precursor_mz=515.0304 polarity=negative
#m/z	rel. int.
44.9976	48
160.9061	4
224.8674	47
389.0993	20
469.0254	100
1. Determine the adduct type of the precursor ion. [M+HCOO]-
2. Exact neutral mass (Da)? 470.0333
3. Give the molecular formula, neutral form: C19H23BrN2O3S2
4. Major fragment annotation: 469.0254 C19H22BrN2O3S2-; 389.0993 C19H21N2O3S2-; 224.8674 C4H2BrO2S2-
5. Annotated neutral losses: CH2O2 (formic acid from the adduct) to 469.0254
6. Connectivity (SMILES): Cc1ccccc1CNC(=O)C1(C)CCN(S(=O)(=O)c2ccc(Br)s2)CC1
7. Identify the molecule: 1-[(5-BROMOTHIOPHEN-2-YL)SULFONYL]-4-METHYL-N-[(2-METHYLPHENYL)METHYL]PIPERIDINE-4-CARBOXAMIDE
8. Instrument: Orbitrap ID-X
9. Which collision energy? 20% (normalized)
